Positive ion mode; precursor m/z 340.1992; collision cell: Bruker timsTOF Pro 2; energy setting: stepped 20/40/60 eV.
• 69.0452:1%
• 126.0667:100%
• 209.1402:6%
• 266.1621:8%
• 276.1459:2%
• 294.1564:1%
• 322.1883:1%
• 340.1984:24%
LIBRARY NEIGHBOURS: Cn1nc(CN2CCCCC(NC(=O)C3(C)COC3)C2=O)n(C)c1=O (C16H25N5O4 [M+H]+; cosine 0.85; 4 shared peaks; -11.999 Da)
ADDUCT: [M+H]+
NEUTRAL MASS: 339.1907
CANDIDATE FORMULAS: C12H26FN5O5 (+0.4 ppm), C13H22FN9O (-3.6 ppm), C15H25N5O4 (+3.7 ppm), C10H26ClN9O2 (+6.3 ppm), C17H32Cl2FN (+6.9 ppm); 26 CHNOPSFCl formulas within 10 ppm
FORMULA: C15H25N5O4
PRECURSOR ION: C15H26N5O4+
FRAGMENTS: 266.1621 C12H20N5O2+, 209.1402 C10H17N4O+, 126.0667 C5H8N3O+
SMILES: CCOCC(=O)NC1CCCCN(Cc2nn(C)c(=O)n2C)C1=O
